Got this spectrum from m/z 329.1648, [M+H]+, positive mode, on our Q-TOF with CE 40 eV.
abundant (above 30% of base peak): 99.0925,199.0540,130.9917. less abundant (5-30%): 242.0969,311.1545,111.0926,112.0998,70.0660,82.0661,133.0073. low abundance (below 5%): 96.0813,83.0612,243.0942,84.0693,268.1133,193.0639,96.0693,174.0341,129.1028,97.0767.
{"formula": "C14H24N4O3S", "name": "{4-[(1-cyclopentyl-1H-pyrazol-4-yl)sulfonyl]-1-methylpiperazin-2-yl}methanol", "smiles": "CN1CCN(S(=O)(=O)c2cnn(C3CCCC3)c2)CC1CO"}
